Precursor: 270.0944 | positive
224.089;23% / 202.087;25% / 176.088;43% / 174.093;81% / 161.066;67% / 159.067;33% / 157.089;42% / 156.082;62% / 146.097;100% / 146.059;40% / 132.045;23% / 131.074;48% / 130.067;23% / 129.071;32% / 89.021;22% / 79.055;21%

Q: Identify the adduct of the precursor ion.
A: [M+H]+
Q: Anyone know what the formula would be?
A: C13H13F2NO3
Q: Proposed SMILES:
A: CC1(C(=O)Nc2cccc(CC(=O)O)c2)CC1(F)F
Q: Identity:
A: 2-[3-(2,2-difluoro-1-methylcyclopropaneamido)phenyl]acetic acid
Q: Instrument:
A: Bruker timsTOF Pro 2
Q: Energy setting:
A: 40 eV
Q: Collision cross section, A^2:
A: 156.5
